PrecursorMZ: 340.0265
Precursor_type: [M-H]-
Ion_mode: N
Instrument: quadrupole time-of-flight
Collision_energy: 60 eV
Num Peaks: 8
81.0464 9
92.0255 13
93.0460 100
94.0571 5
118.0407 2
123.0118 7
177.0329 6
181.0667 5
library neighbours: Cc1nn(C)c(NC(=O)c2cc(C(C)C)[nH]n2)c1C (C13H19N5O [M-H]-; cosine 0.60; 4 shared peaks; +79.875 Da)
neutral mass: 341.0334
formula: C14H13Cl2N3O3
fragments: 93.0460 C5H5N2-, 92.0255 C4H2N3-, 81.0464 C4H5N2-
smiles: COC(=O)C(NC(=O)c1ccnn1C)c1ccc(Cl)cc1Cl
name: methyl 2-(2,4-dichlorophenyl)-2-[(1-methyl-1H-pyrazol-5-yl)formamido]acetate
